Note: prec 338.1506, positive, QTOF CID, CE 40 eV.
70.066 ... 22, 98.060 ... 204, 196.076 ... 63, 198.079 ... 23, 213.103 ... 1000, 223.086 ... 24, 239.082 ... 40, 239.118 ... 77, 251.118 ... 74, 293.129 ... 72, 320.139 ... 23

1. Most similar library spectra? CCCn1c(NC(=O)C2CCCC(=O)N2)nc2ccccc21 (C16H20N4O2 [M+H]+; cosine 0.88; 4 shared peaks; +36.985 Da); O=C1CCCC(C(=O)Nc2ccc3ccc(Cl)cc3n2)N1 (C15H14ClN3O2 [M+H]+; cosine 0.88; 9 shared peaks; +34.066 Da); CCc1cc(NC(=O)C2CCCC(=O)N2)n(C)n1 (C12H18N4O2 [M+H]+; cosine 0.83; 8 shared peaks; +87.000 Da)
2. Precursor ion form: [M+H]+
3. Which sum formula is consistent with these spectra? C19H19N3O3
4. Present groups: amide; lactam; benzene ring; pyridine
5. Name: (2R)-N-[6-(2,3-dihydro-1-benzofuran-5-yl)pyridin-2-yl]-6-oxopiperidine-2-carboxamide
6. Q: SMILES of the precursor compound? O=C1CCCC(C(=O)Nc2cccc(-c3ccc4c(c3)CCO4)n2)N1
